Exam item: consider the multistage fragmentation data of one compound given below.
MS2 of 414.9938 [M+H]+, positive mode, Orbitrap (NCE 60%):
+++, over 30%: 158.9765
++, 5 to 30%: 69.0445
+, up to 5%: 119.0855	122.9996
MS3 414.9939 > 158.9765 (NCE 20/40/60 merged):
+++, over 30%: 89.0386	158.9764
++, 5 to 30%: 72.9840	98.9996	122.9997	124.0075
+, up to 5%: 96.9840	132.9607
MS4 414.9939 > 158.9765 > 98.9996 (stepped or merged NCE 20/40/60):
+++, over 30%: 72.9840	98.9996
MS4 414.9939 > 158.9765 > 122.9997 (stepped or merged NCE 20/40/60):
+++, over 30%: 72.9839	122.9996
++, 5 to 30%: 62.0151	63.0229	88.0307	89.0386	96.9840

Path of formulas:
C18H15Cl4N2O+ -(C11H10Cl2N2O)-> C7H5Cl2+ -(C2HCl)-> C5H4Cl+
C18H15Cl4N2O+ -(C11H10Cl2N2O)-> C7H5Cl2+ -(ClH)-> C7H4Cl+
{"formula": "C18H14Cl4N2O", "class": "Benzylethers", "name": "Isoconazole", "smiles": "c1cc(Cl)c(COC(Cn2ccnc2)c2ccc(Cl)cc2Cl)c(Cl)c1"}
